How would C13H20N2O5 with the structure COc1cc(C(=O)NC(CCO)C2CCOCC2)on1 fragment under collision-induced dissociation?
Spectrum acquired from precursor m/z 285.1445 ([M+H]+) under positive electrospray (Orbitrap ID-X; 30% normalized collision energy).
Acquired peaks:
large: m/z 79.0538 [C6H7+] 81.0695 [C6H9+] 95.0851 [C7H11+] 97.0644 [C6H9O+] 143.0447 [C5H7N2O3+] 267.1336 [C13H19N2O4+]
medium: m/z 55.0540 [C4H7+] 69.0696 [C5H9+] 107.0851 [C8H11+] 125.0956 [C8H13O+] 126.0182 [C5H4NO3+] 169.0605 [C7H9N2O3+] 181.0605 [C8H9N2O3+] 209.0918 [C10H13N2O3+]
